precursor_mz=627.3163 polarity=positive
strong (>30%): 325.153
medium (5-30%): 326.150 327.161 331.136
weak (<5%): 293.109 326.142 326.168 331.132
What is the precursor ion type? [2M+Na]+. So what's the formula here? C17H22N2O3. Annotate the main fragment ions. 325.153 C17H22N2NaO3+. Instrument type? Bruker timsTOF Pro 2. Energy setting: 20 eV. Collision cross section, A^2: 250.6.
